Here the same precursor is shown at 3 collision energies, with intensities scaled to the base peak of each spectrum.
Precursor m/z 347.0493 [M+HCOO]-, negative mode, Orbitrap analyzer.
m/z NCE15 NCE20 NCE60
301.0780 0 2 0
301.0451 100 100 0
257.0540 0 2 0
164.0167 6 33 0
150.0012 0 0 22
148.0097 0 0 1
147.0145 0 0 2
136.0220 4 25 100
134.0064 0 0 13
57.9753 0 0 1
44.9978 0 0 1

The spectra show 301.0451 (C15H10FN2O2S-) as the strongest signal at low energy, with 136.0220 (C7H6NS-) taking its place at high energy.
{"fragments": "301.0451 C15H10FN2O2S-, 150.0012 C7H4NOS-, 136.0220 C7H6NS-, 134.0064 C7H4NS-", "formula": "C15H11FN2O2S", "smiles": "O=C(Cn1c(=O)sc2ccccc21)Nc1cccc(F)c1"}
